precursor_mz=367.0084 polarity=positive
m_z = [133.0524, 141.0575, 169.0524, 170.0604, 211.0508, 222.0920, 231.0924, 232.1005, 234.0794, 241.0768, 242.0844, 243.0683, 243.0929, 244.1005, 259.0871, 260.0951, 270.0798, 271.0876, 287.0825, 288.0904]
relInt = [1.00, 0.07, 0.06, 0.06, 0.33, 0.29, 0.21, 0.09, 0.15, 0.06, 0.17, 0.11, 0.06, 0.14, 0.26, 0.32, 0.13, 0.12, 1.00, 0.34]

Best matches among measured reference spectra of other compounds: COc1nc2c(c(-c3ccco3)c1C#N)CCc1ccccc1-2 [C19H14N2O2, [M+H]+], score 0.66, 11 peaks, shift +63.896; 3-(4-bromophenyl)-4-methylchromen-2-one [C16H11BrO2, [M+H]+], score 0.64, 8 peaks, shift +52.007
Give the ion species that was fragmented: [M+H]+
Assigned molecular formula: C18H11BrN2O2
Class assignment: Pyridines and derivatives / Phenylpyridines
Structure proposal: N#Cc1c(-c2ccccc2)cc(-c2cc(Br)ccc2O)[nH]c1=O
Annotated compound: TCS PIM-1 1
Which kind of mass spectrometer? Orbitrap ID-X
CE: NCE 60%
